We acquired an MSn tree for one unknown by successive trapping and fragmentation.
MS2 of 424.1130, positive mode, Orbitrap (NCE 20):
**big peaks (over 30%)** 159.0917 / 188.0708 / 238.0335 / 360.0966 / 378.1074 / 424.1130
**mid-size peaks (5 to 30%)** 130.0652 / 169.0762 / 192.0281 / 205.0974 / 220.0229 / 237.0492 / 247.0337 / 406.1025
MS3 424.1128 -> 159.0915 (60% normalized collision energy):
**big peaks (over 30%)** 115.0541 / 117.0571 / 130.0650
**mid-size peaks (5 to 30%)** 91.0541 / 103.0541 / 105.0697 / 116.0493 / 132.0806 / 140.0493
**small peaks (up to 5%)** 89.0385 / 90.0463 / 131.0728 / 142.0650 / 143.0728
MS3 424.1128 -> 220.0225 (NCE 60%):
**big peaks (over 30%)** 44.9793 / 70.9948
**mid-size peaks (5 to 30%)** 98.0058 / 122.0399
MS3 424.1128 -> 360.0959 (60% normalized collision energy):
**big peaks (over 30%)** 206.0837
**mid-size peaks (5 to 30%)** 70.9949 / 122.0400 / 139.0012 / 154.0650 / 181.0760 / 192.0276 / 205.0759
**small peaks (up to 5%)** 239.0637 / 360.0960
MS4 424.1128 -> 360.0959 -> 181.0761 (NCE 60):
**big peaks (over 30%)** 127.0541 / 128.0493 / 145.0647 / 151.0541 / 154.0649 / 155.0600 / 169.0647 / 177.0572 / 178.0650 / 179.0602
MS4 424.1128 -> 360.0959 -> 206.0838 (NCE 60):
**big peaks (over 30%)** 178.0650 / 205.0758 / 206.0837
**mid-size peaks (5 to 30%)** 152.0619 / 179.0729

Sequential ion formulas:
C22H19FN3O3S+ -(C12H8FNO3S)-> C10H11N2+
C22H19FN3O3S+ -(C11H12N2O2)-> C11H7FNOS+
C22H19FN3O3S+ -(CH4O3)-> C21H15FN3S+ -(C9H6FNS)-> C12H9N2+
{"adduct": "[M+H]+", "formula": "C22H18FN3O3S", "smiles": "O=C(Cc1csc(-c2ccc(F)cc2)n1)NC(Cc1c[nH]c2ccccc12)C(=O)O"}
